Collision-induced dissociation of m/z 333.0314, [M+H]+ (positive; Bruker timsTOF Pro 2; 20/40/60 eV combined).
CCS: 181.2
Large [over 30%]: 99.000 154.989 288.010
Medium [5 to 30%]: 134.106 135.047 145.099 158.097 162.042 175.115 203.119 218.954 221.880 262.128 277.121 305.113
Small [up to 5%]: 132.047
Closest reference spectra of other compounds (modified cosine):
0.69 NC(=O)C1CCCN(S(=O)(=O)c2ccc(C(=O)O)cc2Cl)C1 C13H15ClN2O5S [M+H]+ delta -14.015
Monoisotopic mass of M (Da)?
332.0234
Formula:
C12H13ClN2O5S
Assign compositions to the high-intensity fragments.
288.010 C11H11ClNO4S+, 218.954 C7H4ClO4S+, 154.989 C7H4ClO2+
Neutral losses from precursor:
CH3NO (formamide (or NH3 + CO)) to 288.010
Notes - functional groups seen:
carboxylic acid; amide; sulfonamide; benzene ring; pyrrolidine; aryl chloride
What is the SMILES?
NC(=O)C1CCCN1S(=O)(=O)c1ccc(C(=O)O)c(Cl)c1
Identified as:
4-{[(2R)-2-carbamoylpyrrolidin-1-yl]sulfonyl}-2-chlorobenzoic acid
